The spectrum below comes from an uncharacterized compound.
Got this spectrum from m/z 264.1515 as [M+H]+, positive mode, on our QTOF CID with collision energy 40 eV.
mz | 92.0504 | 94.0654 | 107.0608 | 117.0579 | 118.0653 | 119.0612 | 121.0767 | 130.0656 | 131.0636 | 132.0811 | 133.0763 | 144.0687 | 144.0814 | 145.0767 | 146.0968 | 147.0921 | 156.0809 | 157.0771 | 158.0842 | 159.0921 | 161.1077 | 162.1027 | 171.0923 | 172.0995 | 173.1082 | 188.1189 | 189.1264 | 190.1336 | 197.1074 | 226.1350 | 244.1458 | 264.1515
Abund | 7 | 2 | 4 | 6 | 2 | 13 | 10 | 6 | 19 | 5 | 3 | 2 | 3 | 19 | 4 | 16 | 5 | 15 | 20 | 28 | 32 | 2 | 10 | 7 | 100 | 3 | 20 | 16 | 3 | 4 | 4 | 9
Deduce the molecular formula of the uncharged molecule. C14H18FN3O. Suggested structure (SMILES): O=C(CCF)N1Cc2ncccc2N2CCCC2C1.
